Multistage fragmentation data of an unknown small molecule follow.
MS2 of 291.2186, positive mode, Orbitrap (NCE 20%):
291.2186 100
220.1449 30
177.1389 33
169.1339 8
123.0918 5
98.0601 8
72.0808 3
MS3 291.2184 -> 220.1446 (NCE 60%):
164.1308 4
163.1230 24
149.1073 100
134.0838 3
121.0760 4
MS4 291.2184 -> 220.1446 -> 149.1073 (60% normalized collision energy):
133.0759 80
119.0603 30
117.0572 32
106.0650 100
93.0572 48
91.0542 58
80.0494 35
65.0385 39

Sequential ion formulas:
C16H27N4O+ -(C4H9N)-> C12H18N3O+ -(C3H5NO)-> C9H13N2+
Adduct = [M+H]+
Formula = C16H26N4O
Smiles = CN(C)c1ccc(C(C)(C)CNC(=O)N2CCCC2)cn1
